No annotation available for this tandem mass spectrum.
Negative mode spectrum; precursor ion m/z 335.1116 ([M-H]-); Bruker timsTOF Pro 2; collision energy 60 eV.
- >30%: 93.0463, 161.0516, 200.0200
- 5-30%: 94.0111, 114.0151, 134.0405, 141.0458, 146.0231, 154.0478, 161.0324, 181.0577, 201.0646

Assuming [M-H]-, what neutral mass results? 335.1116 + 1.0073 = 336.1189 Da.
formula_candidates=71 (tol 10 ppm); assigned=C16H15F3N4O; error=-2.7 ppm; rdbe=10
Going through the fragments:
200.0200 C8H3F3N2O-, loss of C8H11N2
181.0577 C9H7F2N2-, loss of C7H7FN2O
161.0516 C9H6FN2-, loss of C7H8F2N2O
141.0458 C9H5N2-, loss of C7H9F3N2O
93.0463 C5H5N2-, loss of C11H9F3N2O
Give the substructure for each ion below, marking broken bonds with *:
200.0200 *C(=O)C(*)Nc1ccc(C(F)(F)F)cn1
The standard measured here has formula C16H15F3N4O and structure O=C1C(Nc2ccc(C(F)(F)F)cn2)CCCN1c1cccnc1.
